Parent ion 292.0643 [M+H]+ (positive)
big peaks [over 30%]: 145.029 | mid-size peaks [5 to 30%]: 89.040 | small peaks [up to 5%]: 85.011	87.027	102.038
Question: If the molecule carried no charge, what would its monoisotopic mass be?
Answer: 291.0565
Question: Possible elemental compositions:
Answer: C14H11ClFN3O (-1.5 ppm), C14H13NO4S (+1.7 ppm), C6H12ClF2N5O4 (+8.4 ppm), C8H18ClNO6S (+9.2 ppm); 47 CHNOPSFCl formulas within 10 ppm
Question: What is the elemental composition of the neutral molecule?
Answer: C14H13NO4S
Question: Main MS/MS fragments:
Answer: 145.029 C9H5O2+; 102.038 C4H8NS+; 89.040 C7H5+
Question: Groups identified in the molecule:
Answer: carboxylic acid, amide, thioether, benzene ring, furan
Question: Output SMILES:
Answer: c1ccc2cc(C(=O)NC3(C(=O)O)CCSC3)oc2c1
Question: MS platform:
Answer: Bruker timsTOF Pro 2
Question: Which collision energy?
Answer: 40 eV
Question: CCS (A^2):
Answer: 162.8
